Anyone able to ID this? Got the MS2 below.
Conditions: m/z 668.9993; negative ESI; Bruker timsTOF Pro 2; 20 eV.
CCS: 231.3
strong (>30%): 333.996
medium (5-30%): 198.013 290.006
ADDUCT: [2M-H]-
NEUTRAL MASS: 335.0030
PRECURSOR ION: C24H21Cl2F2N2O10S2-
FRAGMENTS: 333.996 C12H10ClFNO5S-; 290.006 C11H10ClFNO3S-; 198.013 C9H6ClFNO-
FORMULA: C12H11ClFNO5S
RDBE: 7
GROUPS: carboxylic acid, amide, sulfone, benzene ring, aryl fluoride, aryl chloride
SMILES: O=C(O)C1CS(=O)(=O)CCN1C(=O)c1ccc(Cl)c(F)c1
